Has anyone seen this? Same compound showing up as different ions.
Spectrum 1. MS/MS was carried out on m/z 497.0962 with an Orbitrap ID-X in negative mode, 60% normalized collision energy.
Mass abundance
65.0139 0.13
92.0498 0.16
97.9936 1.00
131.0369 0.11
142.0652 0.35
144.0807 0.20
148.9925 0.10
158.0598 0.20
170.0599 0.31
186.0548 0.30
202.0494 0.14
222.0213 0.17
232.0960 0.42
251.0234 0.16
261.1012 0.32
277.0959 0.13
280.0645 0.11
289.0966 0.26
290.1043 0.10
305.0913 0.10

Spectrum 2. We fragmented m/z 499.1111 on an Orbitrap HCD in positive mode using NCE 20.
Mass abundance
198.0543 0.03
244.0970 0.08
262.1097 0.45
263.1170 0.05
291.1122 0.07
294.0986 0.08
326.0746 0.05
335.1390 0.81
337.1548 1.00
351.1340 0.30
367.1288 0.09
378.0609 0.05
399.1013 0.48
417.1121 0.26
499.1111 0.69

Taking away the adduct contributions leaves 498.1035 from 497.0962 as [M-H]-; 498.1038 from 499.1111 as [M+H]+.
1. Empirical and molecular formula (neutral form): C23H22N4O5S2
2. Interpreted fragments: from the [M-H]- precursor, 280.0645 C13H14NO4S-
3. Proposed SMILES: CCOC(=O)C1(C)C=C(Nc2ccc(S(=O)(=O)Nc3nccs3)cc2)C(=O)N1c1ccccc1
